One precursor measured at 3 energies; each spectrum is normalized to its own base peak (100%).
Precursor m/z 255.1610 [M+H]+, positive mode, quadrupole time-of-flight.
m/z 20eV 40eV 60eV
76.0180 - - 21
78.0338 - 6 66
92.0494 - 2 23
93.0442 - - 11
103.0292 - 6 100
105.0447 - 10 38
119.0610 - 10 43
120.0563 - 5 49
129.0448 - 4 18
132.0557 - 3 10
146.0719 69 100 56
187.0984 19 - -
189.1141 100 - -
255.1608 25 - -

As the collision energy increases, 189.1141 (C10H13N4+) gives way to 103.0292 (C6H3N2+) as the dominant ion.
1. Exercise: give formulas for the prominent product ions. 189.1141 C10H13N4+; 187.0984 C10H11N4+; 146.0719 C8H8N3+; 129.0448 C8H5N2+; 120.0563 C6H6N3+; 119.0610 C7H7N2+; 105.0447 C6H5N2+; 103.0292 C6H3N2+
2. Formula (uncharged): C15H18N4
3. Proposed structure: C#CC(C)(C)N1CCN(c2ncccc2C#N)CC1
4. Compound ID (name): 2-[4-(2-methylbut-3-yn-2-yl)piperazin-1-yl]pyridine-3-carbonitrile
